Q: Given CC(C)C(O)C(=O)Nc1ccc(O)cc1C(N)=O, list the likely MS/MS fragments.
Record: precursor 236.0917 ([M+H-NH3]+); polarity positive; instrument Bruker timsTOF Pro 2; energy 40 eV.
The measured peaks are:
81.033,5.9% (C5H5O+)
83.049,5.4% (C5H7O+)
106.029,100.0% (C6H4NO+)
108.045,28.8% (C6H6NO+)
133.052,5.1%
134.061,3.2%
136.039,18.7% (C7H6NO2+)
146.061,3.3% (C9H8NO+)
148.040,3.3% (C8H6NO2+)
162.019,62.0% (C8H4NO3+)
172.076,5.4% (C11H10NO+)
176.071,13.1% (C10H10NO2+)
CCS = 150.9
